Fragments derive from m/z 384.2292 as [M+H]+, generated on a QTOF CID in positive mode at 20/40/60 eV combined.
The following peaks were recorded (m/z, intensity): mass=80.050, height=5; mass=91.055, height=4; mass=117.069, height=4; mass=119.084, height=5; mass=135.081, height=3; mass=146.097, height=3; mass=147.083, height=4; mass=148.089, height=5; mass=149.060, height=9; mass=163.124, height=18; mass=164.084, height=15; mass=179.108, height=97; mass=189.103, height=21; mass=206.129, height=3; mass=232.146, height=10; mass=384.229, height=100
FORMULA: C22H29N3O3
SMILES: COc1ccc(C(C)NC(=O)N2CCC(c3ccncc3)CC2)c(C)c1OC
